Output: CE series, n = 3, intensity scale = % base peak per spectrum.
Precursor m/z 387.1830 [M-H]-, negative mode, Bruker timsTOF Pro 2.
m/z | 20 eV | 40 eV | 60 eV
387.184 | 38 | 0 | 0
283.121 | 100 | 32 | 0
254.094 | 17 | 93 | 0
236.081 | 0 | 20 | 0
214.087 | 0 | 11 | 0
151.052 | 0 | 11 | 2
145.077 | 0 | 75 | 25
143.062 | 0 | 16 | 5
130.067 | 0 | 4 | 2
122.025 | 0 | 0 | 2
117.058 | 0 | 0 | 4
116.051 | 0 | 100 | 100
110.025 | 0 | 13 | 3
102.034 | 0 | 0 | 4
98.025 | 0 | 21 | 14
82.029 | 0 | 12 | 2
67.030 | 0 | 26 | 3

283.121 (C15H15N4O2-) is most intense at low collision energy but is overtaken by 116.051 (C8H6N-) at high collision energy.
fragments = 283.121 C15H15N4O2-; 254.094 C14H12N3O2-; 214.087 C13H12NO2-; 151.052 C7H7N2O2-; 145.077 C9H9N2-; 143.062 C9H7N2-; 116.051 C8H6N-; 110.025 C5H4NO2-
formula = C23H24N4O2
smiles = O=C(NCc1ccccc1-n1cccn1)C1CC(=O)N(CCc2ccccc2)C1
